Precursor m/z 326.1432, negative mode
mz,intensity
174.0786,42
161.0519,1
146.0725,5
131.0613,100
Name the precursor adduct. [M-H]-
Calculate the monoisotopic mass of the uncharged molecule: 327.1495
Elemental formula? C17H18FN5O
Inferred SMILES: COC(CNc1nnnn1-c1ccc(C)cc1)c1ccc(F)cc1
Instrument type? Bruker timsTOF Pro 2
Energy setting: 40 eV
CCS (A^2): 179.7
